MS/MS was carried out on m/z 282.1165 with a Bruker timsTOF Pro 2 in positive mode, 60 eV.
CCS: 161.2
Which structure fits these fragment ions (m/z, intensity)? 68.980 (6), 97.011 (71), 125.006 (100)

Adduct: [M+H]+
Neutral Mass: 281.1086
Formula: C14H19NO3S
Smiles: Cc1cscc1C(=O)N1CCCCC1CCC(=O)O
